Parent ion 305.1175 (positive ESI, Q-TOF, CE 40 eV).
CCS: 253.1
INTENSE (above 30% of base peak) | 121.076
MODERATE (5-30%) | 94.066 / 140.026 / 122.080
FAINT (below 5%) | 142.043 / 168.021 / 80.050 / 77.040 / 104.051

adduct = [M+H]+
diagnostic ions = 77.040 = phenyl
formula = C15H17ClN4O
smiles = CNc1ccc(Cl)c(C(=O)NC2CCCc3cn[nH]c32)c1
